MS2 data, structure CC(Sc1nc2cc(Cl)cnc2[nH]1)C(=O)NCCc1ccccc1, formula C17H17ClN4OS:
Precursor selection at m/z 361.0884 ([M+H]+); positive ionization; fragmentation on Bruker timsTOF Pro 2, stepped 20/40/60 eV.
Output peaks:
mass/charge	I	assignment
105.070	100	C8H9+
240.000	90	C9H7ClN3OS+
212.005	67	C8H7ClN3S+
122.097	29	C8H12N+
361.089	25	C17H18ClN4OS+
154.017	19	C6H5ClN3+
CCS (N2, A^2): 184.7
